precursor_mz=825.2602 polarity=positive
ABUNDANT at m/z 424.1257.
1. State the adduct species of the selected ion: [2M+Na]+
2. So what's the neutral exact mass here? 401.1351
3. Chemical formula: C21H18F3N3O2
4. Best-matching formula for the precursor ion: C42H36F6N6NaO4+
5. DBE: 13
6. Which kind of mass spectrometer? Bruker timsTOF Pro 2
7. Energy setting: 60 eV
8. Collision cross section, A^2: 286.7
